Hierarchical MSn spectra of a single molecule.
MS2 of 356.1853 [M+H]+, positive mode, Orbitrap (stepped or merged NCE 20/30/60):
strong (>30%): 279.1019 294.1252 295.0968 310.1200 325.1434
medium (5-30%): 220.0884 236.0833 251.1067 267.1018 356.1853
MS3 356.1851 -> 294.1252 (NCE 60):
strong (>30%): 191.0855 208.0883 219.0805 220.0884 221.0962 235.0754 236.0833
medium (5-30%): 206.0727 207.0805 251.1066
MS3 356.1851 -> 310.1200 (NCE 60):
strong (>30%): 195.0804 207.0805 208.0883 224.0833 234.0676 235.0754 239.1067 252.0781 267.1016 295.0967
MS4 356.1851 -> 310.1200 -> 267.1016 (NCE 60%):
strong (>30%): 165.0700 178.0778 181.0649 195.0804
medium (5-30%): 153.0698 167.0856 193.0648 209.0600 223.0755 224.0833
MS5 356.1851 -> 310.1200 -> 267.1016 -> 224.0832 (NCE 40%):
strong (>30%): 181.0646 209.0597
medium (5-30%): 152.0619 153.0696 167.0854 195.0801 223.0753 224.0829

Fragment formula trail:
C21H26NO4+ -(C2H8NO)-> C19H18O3+
C21H26NO4+ -(C2H8N)-> C19H18O4+ -(C2H3O)-> C17H15O3+ -(C2H3O)-> C15H12O2+
FORMULA	C21H25NO4
SMILES	COc1cc2c(cc1OC)-c1c(OC)c(OC)cc3c1C(C2)N(C)CC3
NAME	Glaucine
REPORTED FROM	Glaucium flavum, Berberis integerrima, Berberis nummularia and others
